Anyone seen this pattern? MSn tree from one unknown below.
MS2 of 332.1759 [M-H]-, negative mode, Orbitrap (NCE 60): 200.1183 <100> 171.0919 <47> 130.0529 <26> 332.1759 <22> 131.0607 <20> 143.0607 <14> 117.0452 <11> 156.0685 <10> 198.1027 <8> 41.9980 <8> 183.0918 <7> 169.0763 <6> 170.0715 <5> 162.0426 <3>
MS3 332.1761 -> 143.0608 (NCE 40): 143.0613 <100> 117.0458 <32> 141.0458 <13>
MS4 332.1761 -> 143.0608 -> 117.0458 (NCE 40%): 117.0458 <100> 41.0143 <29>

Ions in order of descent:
C21H22N3O- -(C12H15NO)-> C9H7N2- -(C2H2)-> C7H5N2-
1. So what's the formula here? C21H23N3O
2. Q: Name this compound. 2-[1-(3,4-dimethylbenzoyl)piperidin-3-yl]-1H-1,3-benzodiazole
3. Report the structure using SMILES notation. Cc1ccc(C(=O)N2CCCC(c3nc4ccccc4[nH]3)C2)cc1C
